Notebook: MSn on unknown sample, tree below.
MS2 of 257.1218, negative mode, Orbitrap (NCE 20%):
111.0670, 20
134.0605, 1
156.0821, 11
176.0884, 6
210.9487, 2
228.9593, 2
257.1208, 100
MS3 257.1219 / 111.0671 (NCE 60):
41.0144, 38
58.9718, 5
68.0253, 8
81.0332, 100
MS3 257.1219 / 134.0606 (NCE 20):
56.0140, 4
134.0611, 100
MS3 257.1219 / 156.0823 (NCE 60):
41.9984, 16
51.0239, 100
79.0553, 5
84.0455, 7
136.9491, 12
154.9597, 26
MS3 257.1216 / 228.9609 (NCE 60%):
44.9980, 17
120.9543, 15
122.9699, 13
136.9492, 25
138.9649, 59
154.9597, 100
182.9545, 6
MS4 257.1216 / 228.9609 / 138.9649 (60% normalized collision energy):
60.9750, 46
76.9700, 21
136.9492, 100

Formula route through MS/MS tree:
C11H15F2N4O-, minus C7H8F2O gives C4H7N4-
C11H15F2N4O-, minus C3H7F2N3 gives C8H8NO-
The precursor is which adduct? [M-H]-
Chemical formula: C11H16F2N4O
Translate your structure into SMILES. CN(Cc1ncn[nH]1)C(=O)C1CCC(F)(F)CC1
